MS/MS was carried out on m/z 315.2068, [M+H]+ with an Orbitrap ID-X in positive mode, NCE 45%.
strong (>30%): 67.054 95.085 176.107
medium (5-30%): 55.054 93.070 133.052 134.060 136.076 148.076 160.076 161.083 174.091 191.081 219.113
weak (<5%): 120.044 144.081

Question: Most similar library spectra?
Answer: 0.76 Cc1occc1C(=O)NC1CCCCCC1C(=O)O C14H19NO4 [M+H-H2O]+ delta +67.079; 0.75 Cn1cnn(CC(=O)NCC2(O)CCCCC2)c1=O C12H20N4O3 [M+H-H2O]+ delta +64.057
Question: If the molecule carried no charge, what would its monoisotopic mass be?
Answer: 314.1994
Question: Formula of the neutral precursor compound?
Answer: C19H26N2O2
Question: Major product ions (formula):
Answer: 176.107 C11H14NO+, 161.083 C10H11NO+, 136.076 C8H10NO+, 95.085 C7H11+, 67.054 C5H7+
Question: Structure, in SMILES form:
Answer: COc1ccccc1N1CCC(NC(=O)C(C2CC2)C2CC2)C1
